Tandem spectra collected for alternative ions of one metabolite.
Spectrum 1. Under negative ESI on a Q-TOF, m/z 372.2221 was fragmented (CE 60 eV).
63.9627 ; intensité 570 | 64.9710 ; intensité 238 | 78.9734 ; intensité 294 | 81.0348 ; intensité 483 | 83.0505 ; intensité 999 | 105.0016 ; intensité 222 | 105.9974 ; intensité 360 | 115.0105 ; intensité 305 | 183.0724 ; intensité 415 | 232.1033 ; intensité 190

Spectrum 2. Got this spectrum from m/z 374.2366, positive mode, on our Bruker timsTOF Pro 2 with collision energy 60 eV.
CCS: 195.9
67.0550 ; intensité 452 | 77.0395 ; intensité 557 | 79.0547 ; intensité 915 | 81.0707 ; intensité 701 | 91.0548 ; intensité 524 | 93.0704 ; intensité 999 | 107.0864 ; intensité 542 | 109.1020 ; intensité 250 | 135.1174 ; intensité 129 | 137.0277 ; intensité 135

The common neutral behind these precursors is 373.2294 from 372.2221 as [M-H]-, 373.2293 from 374.2366 as [M+H]+.
What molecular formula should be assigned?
C19H35NO4S
Key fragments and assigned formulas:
from the [M-H]- precursor, 183.0724 C9H13NOS-, 105.9974 C2H4NO2S-, 83.0505 C5H7O-, 81.0348 C5H5O-, 63.9627 O2S-
Structure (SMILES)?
CC(COC1CCCC1)CS(=O)(=O)NC1CCOC2(CCCCC2)C1
Name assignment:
3-(cyclopentyloxy)-2-methyl-N-{1-oxaspiro[5.5]undecan-4-yl}propane-1-sulfonamide
